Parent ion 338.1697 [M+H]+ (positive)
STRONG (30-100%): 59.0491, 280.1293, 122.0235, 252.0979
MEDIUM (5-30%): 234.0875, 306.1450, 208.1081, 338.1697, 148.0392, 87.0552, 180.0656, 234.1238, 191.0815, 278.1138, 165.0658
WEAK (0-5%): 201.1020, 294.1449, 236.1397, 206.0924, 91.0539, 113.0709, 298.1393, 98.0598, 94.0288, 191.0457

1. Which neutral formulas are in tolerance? C17H24FN3OS (0.0 ppm), C16H23N3O5 (-4.0 ppm), C15H29FNO2PS (-4.9 ppm); 17 CHNOPSFCl formulas within 5 ppm
2. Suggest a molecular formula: C16H23N3O5
3. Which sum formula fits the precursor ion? C16H24N3O5+
4. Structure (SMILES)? C1CN(C(=O)OCC)CCN1C(=O)c1ccnc(OCCOC)c1
5. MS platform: Orbitrap ID-X
6. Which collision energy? NCE 30%
